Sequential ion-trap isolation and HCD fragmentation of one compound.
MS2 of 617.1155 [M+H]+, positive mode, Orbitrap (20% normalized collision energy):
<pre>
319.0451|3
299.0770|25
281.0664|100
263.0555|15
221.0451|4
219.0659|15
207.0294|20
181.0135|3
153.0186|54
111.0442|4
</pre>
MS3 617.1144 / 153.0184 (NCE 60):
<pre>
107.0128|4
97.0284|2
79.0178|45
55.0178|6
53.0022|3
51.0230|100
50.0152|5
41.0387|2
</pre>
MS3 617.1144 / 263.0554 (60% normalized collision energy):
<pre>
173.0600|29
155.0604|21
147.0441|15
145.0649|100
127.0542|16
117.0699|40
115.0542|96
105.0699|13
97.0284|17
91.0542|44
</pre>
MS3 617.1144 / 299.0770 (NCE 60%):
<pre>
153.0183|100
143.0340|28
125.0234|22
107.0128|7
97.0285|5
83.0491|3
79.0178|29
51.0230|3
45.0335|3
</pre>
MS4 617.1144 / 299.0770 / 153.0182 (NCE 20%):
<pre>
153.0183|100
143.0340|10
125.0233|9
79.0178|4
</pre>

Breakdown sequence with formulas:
C28H25O16+, minus C21H20O12 gives C7H5O4+
C28H25O16+, minus C15H14O10 gives C13H11O6+
C28H25O16+, minus C15H10O8 gives C13H15O8+, minus C6H10O4 gives C7H5O4+
Which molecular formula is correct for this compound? C28H24O16. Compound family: Phenylpropanoids and polyketides > Flavonoids > Flavonoid glycosides. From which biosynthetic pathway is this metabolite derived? Shikimates and Phenylpropanoids; Flavonoids. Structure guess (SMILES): c1(-c2oc3cc(O)cc(O)c3c(=O)c2OC2OC(C)C(O)C(O)C2OC(=O)c2cc(O)c(O)c(O)c2)cc(O)c(O)c(O)c1. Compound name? Gallomyricitrin.
